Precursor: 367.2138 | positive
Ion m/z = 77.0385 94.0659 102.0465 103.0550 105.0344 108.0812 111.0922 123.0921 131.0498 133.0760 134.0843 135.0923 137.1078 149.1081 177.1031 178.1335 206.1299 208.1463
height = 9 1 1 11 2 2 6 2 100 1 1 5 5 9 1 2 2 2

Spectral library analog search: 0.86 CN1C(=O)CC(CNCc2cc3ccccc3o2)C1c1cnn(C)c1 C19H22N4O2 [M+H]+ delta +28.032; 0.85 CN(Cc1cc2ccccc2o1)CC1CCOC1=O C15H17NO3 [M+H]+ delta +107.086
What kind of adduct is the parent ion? [M+H]+
Neutral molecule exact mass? 366.2056
Formula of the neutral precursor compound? C21H26N4O2
For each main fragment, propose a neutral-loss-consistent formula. 149.1081 C9H13N2+; 137.1078 C8H13N2+; 135.0923 C8H11N2+; 131.0498 C9H7O+; 111.0922 C6H11N2+; 103.0550 C8H7+; 77.0385 C6H5+
Candidate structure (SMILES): C1(=O)CC(CNCc2cc3ccccc3o2)C(c2c(C)nn(C)c2C)N1C
Instrument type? Bruker timsTOF Pro 2
Collision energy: 60 eV
CCS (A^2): 181.6
